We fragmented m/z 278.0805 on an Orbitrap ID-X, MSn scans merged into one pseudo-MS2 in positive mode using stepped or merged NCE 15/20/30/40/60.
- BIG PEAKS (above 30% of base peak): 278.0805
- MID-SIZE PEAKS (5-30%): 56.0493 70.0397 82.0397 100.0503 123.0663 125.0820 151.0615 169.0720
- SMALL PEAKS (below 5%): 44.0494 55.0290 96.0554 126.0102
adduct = [M+H]+
formula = C12H12ClN5O
fragments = 151.0615 C6H7N4O+; 126.0102 C6H5ClN+; 125.0820 C5H9N4+; 123.0663 C5H7N4+; 96.0554 C4H6N3+; 82.0397 C3H4N3+; 70.0397 C2H4N3+; 56.0493 C3H6N+
smiles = c1(NC(=O)N2CCn3cnnc3C2)ccccc1Cl
